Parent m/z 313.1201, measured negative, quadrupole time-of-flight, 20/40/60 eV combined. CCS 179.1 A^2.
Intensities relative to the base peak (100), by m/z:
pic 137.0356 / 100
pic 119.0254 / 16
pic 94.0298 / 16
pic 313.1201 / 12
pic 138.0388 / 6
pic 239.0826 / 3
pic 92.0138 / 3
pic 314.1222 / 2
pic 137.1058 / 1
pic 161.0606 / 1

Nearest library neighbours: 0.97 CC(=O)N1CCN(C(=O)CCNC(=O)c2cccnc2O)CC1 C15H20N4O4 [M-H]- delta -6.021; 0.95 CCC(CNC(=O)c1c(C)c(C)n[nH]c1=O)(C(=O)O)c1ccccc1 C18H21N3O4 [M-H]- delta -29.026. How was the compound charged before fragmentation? [M-H]-. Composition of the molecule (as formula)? C17H18N2O4. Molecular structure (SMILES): C(=O)(CC(NC(=O)c1cccnc1O)c1ccc(C)cc1)OC.
